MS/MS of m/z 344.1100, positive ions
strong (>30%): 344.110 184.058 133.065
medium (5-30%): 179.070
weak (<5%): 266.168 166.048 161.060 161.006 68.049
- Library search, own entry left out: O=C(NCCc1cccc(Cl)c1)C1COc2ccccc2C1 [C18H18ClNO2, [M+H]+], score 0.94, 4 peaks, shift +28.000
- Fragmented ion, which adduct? [M+H]+
- Possible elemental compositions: C12H15F2N7OS (+0.1 ppm), C16H16F3NO4 (-1.2 ppm), C15H14FN7S (+3.4 ppm); 37 CHNOPSFCl formulas within 5 ppm
- Deduce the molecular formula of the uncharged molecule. C16H16F3NO4
- Key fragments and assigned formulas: 184.058 C6H9F3NO2+, 161.060 C10H9O2+, 133.065 C9H9O+
- Which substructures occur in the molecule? carboxylic acid; amide; benzene ring; pyrrolidine; trifluoromethyl
- Structure, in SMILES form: O=C(C1COc2ccccc2C1)N1CCC(C(=O)O)(C(F)(F)F)C1
- Instrument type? Orbitrap ID-X
- Collision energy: NCE 20%
